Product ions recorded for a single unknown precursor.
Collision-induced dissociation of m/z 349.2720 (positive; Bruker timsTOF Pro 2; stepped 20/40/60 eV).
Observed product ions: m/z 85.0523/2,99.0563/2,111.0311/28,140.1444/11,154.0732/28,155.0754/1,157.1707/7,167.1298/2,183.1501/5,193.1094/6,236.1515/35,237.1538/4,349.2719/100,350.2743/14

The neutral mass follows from [M+H]+ as 349.2720 - 1.0073 = 348.2647 Da.
Formula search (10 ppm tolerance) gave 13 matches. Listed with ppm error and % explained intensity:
C15H33FN6O2 -0.5 ppm, 18%
C16H37N4O2P -2.0 ppm, 18%
C18H32N6O +2.8 ppm, 87%
C18H40N2S2 +4.1 ppm, 80%
C17H36N2O5 +6.6 ppm, 42%
Checked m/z 183.1501 again - fits C10H19N2O+ under C18H32N6O, nothing fits under C18H40N2S2.
Best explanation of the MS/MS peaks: C18H32N6O (+2.8 ppm, RDBE 6).
Going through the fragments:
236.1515 C11H18N5O+, loss of C7H15N
193.1094 C9H13N4O+, loss of C9H20N2
183.1501 C10H19N2O+, loss of C8H14N4
157.1707 C9H21N2+, loss of C9H12N4O
154.0732 C5H8N5O+, loss of C13H25N
140.1444 C9H18N+, loss of C9H15N5O
111.0311 C3H3N4O+, loss of C15H30N2
Which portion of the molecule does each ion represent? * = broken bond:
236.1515 *CCNC(=O)Nc1ncn(C2CCCCC2)n1
193.1094 *C(=O)Nc1ncn(C2CCCCC2)n1
183.1501 *C(=O)NCCN1CCCCC1CC
157.1707 *NCCN1CCCCC1CC
Structure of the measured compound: 3-(1-cyclohexyl-1H-1,2,4-triazol-3-yl)-1-[2-(2-ethylpiperidin-1-yl)ethyl]urea, C18H32N6O, CCC1CCCCN1CCNC(=O)Nc1ncn(C2CCCCC2)n1.
